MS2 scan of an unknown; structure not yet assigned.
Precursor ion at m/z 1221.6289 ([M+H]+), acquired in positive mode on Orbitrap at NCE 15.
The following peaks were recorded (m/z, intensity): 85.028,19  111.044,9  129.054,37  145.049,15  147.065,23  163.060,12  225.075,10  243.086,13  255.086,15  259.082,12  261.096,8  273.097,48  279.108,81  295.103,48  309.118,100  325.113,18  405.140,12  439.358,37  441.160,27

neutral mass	1220.6190
precursor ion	C59H97O26+
fragments	309.118 C12H21O9+, 295.103 C11H19O9+, 279.108 C11H19O8+, 273.097 C12H17O7+, 129.054 C6H9O3+
formula	C59H96O26
rdbe	12
class	Lipids and lipid-like molecules / Prenol lipids
np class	Terpenoids; Triterpenoids
groups	ester, alcohol, glycoside
name	Ciwujianoside A1
smiles	CC1OC(OC2C(CO)OC(OCC3OC(OC(=O)C45CCC(C)(C)CC4C4=CCC6C7(C)CCC(OC8OCC(O)C(O)C8OC8OC(CO)C(O)C(O)C8O)C(C)(C)C7CCC6(C)C4(C)CC5)C(O)C(O)C3O)C(O)C2O)C(O)C(O)C1O
reported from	Eleutherococcus senticosus, Anemone flaccida and 1 more
